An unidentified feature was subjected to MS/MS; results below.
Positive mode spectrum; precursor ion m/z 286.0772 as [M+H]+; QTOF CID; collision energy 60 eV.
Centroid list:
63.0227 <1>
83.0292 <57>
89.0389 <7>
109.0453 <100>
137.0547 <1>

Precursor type [M+H]+; M(neutral) = 286.0772 - 1.0073 = 285.0699 Da.
Accurate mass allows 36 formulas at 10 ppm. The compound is C10H12FN5O2S (+1.2 ppm, 7 rings plus double bonds).
Fragment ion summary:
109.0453 C7H6F+, loss of C3H7N5O2S; fluorobenzyl
89.0389 C7H5+, loss of C3H8FN5O2S
The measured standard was 4-fluoro-3-methyl-N-[(1-methyl-1H-1,2,3,4-tetrazol-5-yl)methyl]benzene-1-sulfonamide (C10H12FN5O2S), SMILES Cc1cc(S(=O)(=O)NCc2nnnn2C)ccc1F.
